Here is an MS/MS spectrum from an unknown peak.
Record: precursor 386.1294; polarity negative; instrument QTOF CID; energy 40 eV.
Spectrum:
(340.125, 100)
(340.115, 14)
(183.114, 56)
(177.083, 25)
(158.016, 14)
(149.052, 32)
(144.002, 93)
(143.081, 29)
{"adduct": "[M+HCOO]-", "precursor_ion": "C17H22ClFN3O4-", "neutral_losses": "CH2O2 (formic acid from the adduct) to 340.125", "formula": "C16H21ClFN3O2", "rdbe": "7", "smiles": "O=C(NC1CCOCC1)NC1CCN(c2ccc(F)c(Cl)c2)C1"}
